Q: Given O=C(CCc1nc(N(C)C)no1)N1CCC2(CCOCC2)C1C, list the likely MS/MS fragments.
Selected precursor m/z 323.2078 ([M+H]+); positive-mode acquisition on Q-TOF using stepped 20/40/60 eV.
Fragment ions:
67.054 5 C5H7+
77.039 5 C6H5+
79.054 6 C6H7+
81.070 4 C6H9+
91.054 5 C7H7+
93.070 15 C7H9+
95.086 12 C7H11+
100.039 5
105.070 3 C8H9+
109.101 8 C8H13+
121.101 14 C9H13+
139.112 3 C9H15O+
156.139 2 C9H18NO+
168.077 6 C7H10N3O2+
238.144 100
323.208 51 C16H27N4O3+
CCS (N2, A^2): 180.4
